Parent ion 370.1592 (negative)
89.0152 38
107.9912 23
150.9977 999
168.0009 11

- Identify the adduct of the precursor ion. [M-H]-
- Molecule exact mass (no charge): 371.1667
- Elemental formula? C20H25N3O2S
- Product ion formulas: 150.9977 C6H3N2OS-
- Which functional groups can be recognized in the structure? urea; benzene ring; pyrrolidine; thiazole
- Report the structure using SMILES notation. C(C)(C)C1C(c2ccccc2)CCN1C(=O)Nc1nc2c(s1)COCC2
- Instrument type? Bruker timsTOF Pro 2
- Energy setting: 60 eV
- CCS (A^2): 198.8
